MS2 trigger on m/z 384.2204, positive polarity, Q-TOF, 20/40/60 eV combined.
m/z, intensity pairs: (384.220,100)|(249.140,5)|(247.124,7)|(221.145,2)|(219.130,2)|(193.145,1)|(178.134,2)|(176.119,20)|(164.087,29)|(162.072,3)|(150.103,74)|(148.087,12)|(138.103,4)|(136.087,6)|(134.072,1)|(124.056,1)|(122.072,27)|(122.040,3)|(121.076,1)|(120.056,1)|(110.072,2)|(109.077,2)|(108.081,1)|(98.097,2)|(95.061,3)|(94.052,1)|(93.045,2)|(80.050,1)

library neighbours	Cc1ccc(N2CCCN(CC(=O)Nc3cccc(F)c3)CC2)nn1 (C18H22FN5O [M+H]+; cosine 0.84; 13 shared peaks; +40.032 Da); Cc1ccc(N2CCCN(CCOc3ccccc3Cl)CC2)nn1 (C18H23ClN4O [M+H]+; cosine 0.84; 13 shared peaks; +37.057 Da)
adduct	[M+H]+
neutral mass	383.2121
formula	C21H26FN5O
precursor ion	C21H27FN5O+
fragments	176.119 C10H14N3+, 164.087 C10H11FN+, 150.103 C8H12N3+, 148.087 C8H10N3+, 122.072 C6H8N3+
smiles	Cc1ccc(N2CCCN(C3CCCN(c4ccccc4F)C3=O)CC2)nn1
name	1-(2-fluorophenyl)-3-[4-(6-methylpyridazin-3-yl)-1,4-diazepan-1-yl]piperidin-2-one
